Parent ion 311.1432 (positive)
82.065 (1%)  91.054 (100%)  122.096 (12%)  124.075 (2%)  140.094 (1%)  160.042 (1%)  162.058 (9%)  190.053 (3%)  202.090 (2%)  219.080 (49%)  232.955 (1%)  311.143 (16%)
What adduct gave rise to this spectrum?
[M+H]+
Formula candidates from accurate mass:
C23H18O (+0.5 ppm), C15H19F5O (+1.0 ppm), C15H22N2O3S (+2.6 ppm), C13H24F2N2S2 (+3.3 ppm); 18 CHNOPSFCl formulas within 5 ppm
Candidate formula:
C15H22N2O3S
Elemental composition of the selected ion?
C15H23N2O3S+
What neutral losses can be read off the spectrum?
C7H8 (toluene) to 219.080
Structure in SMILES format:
CS(=O)(=O)N1CCC(C(=O)N(C)Cc2ccccc2)CC1
Which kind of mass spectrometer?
Orbitrap ID-X
Which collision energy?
20% (normalized)
